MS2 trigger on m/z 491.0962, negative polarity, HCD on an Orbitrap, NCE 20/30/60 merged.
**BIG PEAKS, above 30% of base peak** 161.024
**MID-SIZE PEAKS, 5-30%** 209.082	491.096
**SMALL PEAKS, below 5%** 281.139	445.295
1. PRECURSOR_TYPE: [M+Cl]-
2. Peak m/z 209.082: C11H13O4-
3. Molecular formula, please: C20H24O12
4. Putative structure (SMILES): O=c1ccc2ccc(OC3OC(COC4OCC(O)C(O)C4O)C(O)C(O)C3O)cc2o1
5. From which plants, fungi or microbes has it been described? Stellera chamaejasme
